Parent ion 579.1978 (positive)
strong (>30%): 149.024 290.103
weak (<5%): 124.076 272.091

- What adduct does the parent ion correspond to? [2M+H]+
- Give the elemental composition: C15H15NO5
- Compound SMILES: c1ccc(C(=O)N2C3CCC2C(C(=O)O)C3)c2c1OCO2
- Which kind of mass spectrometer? Bruker timsTOF Pro 2
- Which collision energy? stepped 20/40/60 eV
- Collision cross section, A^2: 217.7
